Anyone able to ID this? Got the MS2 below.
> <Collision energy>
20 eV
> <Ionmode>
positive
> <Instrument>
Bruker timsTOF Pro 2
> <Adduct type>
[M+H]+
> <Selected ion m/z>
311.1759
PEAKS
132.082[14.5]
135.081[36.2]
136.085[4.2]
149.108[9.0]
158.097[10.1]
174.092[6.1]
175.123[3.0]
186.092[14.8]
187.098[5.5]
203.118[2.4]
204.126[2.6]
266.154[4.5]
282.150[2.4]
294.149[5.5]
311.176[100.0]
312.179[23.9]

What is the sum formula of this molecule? C19H22N2O2. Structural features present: amide, secondary amine, benzene ring. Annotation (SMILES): Cc1cccc(OC(C)C(=O)Nc2cccc3c2CCNC3)c1.
